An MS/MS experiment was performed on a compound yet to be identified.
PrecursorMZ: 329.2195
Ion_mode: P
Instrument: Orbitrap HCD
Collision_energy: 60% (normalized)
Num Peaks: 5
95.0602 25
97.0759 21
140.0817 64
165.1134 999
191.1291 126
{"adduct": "[M+H]+", "formula": "C16H24N8", "smiles": "CN(C)c1ccnc(N2CCN(c3nccc(N(C)C)n3)CC2)n1"}
